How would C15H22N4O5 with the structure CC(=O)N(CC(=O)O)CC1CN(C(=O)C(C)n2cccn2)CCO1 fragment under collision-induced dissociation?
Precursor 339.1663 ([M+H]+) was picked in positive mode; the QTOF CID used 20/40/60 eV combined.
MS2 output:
dominant (>30%): 339.167 [C15H23N4O5+],297.157 [C13H21N4O4+],95.061 [C5H7N2+]
intermediate (5-30%): 251.151 [C12H19N4O2+],166.099 [C8H12N3O+],114.056 [C5H8NO2+],208.109 [C10H14N3O2+],112.077 [C6H10NO+]
CCS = 171.7
